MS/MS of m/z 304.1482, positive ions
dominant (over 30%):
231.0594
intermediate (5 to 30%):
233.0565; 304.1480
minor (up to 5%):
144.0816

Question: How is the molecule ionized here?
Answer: [M+H]+
Question: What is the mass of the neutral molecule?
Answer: 303.1405
Question: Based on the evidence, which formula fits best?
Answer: C16H21N3OS
Question: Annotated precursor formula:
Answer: C16H22N3OS+
Question: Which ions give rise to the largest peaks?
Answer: 231.0594 C12H11N2OS+
Question: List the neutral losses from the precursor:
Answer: C4H11N (diethylamine) to 231.0594
Question: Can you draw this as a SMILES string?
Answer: CCN(CC)C(=O)CSc1nccn1-c1cccc(C)c1
Question: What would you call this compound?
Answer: N,N-diethyl-2-{[1-(3-methylphenyl)-1H-imidazol-2-yl]sulfanyl}acetamide
Question: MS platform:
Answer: Bruker timsTOF Pro 2
Question: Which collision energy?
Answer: 20 eV
Question: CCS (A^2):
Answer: 174.3
